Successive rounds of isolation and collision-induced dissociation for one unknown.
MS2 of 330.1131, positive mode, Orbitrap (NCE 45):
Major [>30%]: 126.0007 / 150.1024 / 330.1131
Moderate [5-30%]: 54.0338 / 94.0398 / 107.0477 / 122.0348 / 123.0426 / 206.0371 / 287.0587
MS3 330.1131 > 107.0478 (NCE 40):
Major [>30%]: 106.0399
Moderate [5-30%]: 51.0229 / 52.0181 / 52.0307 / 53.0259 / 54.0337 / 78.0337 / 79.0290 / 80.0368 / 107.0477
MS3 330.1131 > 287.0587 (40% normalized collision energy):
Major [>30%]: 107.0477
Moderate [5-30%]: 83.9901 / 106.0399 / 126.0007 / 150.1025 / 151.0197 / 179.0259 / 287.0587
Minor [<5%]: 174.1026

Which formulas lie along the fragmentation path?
C14H16N7OS+ -(C3H7)-> C11H9N7OS+
Question: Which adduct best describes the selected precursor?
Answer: [M+H]+
Question: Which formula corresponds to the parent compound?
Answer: C14H15N7OS
Question: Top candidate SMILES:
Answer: Cc1cc(-c2nn3c(-c4cc(CC(C)C)[nH]n4)nnc3s2)no1
